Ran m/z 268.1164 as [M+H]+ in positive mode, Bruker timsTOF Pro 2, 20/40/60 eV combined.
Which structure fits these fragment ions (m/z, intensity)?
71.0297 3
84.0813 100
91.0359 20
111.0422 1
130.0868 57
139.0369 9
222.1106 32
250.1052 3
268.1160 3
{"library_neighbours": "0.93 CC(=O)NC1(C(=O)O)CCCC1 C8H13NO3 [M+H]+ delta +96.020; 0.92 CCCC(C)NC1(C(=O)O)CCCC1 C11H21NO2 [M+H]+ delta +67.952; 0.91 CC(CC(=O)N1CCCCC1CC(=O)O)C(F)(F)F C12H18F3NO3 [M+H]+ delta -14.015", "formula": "C11H16F3NO3", "fragments": "222.1106 C10H15F3NO+, 139.0369 C5H6F3O+, 130.0868 C6H12NO2+, 91.0359 C4H5F2+, 84.0813 C5H10N+", "diagnostic_ions": "84.0813 = tetrahydropyridinium (piperidine type)", "groups": "carboxylic acid; amide; piperidine; trifluoromethyl", "smiles": "CC(CC(=O)N1CCCCC1C(=O)O)C(F)(F)F"}
